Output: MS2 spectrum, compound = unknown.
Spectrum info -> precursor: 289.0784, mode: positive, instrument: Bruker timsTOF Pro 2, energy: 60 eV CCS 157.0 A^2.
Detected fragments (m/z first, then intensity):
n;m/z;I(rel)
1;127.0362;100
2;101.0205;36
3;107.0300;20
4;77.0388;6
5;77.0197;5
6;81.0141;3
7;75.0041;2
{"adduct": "[M+H]+", "formula": "C15H10F2N2O2", "smiles": "Fc1ccc(COc2ccccc2-c2nnco2)cc1F"}
